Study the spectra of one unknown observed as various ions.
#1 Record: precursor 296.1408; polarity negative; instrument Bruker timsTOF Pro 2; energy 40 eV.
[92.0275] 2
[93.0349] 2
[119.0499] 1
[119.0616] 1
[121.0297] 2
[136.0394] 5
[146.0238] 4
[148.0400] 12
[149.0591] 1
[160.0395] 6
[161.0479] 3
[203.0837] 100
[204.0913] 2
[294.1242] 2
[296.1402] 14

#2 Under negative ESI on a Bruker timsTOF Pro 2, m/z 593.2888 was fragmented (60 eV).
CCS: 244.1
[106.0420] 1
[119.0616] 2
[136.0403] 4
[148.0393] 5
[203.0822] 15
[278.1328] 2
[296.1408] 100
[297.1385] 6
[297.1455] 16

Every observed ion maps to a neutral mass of 297.1481 from 296.1408 as [M-H]-; 297.1480 from 593.2888 as [2M-H]-.
1. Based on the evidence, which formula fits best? C17H19N3O2
2. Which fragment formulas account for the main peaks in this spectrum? from the [M-H]- precursor, 203.0837 C11H11N2O2-, 160.0395 C9H6NO2-, 148.0400 C8H6NO2-, 146.0238 C8H4NO2-, 136.0394 C7H6NO2-
3. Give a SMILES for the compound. C(=O)(c1cccc(O)c1)N1CCN(Cc2ccncc2)CC1
